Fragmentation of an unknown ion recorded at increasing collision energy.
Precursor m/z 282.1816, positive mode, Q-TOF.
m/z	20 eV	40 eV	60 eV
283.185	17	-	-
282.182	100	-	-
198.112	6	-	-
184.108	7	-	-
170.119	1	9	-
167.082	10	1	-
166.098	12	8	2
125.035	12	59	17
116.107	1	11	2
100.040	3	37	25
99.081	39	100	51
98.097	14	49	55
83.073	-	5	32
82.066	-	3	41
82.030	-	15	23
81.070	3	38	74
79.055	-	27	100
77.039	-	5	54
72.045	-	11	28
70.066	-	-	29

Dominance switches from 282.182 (C14H24N3O3+) to 79.055 (C6H7+) across the collision energy range.
Ionized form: [M+H]+. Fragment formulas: 166.098 C8H12N3O+; 125.035 C5H5N2O2+; 116.107 C6H14NO+; 99.081 C6H11O+; 98.097 C6H12N+; 83.073 C5H9N+; 82.066 C5H8N+; 82.030 C4H4NO+. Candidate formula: C14H23N3O3. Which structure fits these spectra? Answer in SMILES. CC(C)c1noc(CCC(=O)NC2(C)CCOC2C)n1.
